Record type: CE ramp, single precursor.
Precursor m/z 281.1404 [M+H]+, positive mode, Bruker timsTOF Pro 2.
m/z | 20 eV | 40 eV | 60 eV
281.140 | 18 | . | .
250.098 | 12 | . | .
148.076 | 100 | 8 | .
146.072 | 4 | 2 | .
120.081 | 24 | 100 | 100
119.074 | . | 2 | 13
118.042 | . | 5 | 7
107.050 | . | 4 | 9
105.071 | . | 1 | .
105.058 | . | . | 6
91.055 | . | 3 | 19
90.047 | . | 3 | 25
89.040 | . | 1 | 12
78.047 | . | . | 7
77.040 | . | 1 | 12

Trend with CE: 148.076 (C9H10NO+) dominant early, 120.081 (C8H10N+) dominant late.
1. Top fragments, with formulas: 250.098 C15H12N3O+, 148.076 C9H10NO+, 120.081 C8H10N+, 119.074 C8H9N+, 91.055 C7H7+, 90.047 C7H6+, 89.040 C7H5+, 77.040 C6H5+
2. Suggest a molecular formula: C16H16N4O
3. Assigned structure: CNC(=O)c1ccc(CN(C)c2ccc(C#N)cn2)cc1
